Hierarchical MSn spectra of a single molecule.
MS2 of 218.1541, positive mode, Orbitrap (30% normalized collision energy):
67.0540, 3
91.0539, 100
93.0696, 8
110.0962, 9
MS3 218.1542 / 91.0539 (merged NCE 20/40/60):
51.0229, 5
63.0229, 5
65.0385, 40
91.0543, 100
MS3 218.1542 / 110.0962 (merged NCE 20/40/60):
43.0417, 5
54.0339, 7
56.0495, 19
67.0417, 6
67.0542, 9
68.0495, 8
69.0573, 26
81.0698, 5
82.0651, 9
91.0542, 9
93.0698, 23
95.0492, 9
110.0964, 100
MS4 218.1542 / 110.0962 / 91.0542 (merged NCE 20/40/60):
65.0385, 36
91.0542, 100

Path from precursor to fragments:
C14H20NO+, minus C7H13NO gives C7H7+
C14H20NO+, minus C7H8O gives C7H12N+, minus H5N gives C7H7+
Adduct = [M+H]+
Formula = C14H19NO
Smiles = NC1C2CCCC2C1OCc1ccccc1
